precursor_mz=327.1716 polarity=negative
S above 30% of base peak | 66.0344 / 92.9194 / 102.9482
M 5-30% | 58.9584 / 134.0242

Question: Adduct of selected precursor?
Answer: [M-H]-
Question: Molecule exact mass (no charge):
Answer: 328.1787
Question: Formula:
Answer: C19H24N2O3
Question: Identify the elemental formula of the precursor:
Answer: C19H23N2O3-
Question: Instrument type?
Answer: Orbitrap ID-X
Question: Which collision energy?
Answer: NCE 60%
